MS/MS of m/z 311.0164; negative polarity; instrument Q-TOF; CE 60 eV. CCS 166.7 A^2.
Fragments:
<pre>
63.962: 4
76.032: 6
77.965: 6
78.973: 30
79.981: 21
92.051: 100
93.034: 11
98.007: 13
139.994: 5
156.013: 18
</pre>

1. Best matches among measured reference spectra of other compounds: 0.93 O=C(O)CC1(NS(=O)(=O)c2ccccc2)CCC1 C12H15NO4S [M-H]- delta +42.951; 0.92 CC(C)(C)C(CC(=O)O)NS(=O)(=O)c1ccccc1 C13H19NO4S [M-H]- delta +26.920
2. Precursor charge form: [M-H]-
3. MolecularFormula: C12H12N2O4S2
4. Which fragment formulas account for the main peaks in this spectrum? 156.013 C6H6NO2S-, 79.981 H2NO2S-, 78.973 HNO2S-
5. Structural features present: carboxylic acid; sulfonamide; benzene ring; thiazole
6. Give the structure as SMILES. Cc1ncc(CNS(=O)(=O)c2ccc(C(=O)O)cc2)s1
